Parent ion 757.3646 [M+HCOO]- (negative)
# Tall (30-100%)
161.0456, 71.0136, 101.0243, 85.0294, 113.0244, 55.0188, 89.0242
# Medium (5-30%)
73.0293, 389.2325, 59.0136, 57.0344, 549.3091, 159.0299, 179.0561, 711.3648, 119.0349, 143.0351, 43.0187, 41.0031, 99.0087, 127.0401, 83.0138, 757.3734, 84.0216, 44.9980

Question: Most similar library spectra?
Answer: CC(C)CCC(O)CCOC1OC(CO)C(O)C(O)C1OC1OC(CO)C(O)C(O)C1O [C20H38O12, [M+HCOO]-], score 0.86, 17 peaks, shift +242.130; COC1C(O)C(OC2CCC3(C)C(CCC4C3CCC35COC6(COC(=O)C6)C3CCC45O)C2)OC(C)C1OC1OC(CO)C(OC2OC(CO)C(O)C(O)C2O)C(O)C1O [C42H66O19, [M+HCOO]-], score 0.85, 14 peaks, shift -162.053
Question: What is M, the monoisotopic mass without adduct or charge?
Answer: 712.3670
Question: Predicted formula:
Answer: C36H56O14
Question: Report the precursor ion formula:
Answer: C37H57O16-
Question: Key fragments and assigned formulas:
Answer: 161.0456 C6H9O5-, 101.0243 C4H5O3-, 71.0136 C3H3O2-
Question: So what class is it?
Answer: Steroids and steroid derivatives / Steroid lactones
Question: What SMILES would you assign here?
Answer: COC1C(O)C(C)OC(OC2C(CO)OC(OC3CC(O)C4(C)C(CCC5C4CCC4(C)C(C6=CC(=O)OC6)CCC54O)C3)C(O)C2O)C1O
Question: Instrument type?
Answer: Orbitrap ID-X, MSn scans merged into one pseudo-MS2
Question: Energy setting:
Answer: merged NCE 20/30/40/60
